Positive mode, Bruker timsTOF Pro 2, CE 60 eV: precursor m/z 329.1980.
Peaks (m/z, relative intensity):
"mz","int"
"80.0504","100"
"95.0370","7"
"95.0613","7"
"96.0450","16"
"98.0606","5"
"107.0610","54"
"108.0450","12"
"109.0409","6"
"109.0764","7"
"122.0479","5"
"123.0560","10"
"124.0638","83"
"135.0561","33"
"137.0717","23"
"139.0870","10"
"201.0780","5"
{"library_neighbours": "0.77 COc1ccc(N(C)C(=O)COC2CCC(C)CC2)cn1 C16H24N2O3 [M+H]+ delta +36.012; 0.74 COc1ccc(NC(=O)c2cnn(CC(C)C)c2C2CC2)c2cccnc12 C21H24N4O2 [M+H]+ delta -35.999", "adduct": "[M+H]+", "candidate_formulas": "C18H24N4O2 (+2.4 ppm), C12H26F2N4O4 (-4.5 ppm), C11H29FN6S2 (+8.6 ppm); 30 CHNOPSFCl formulas within 10 ppm", "formula": "C18H24N4O2", "smiles": "CCC(C)n1ncc(C(=O)N(C)c2ccc(OC)nc2)c1C1CC1"}
